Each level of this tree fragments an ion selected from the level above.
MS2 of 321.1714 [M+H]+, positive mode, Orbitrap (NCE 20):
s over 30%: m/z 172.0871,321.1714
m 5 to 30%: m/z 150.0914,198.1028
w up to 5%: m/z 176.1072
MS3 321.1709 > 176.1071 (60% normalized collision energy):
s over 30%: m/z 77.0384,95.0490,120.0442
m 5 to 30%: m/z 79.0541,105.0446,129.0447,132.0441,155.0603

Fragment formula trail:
C19H21N4O+ -(C8H7N3)-> C11H14NO+
Question: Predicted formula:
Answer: C19H20N4O
Question: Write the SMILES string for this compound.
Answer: COc1ccccc1N1CCN(c2cnc3ccccc3n2)CC1
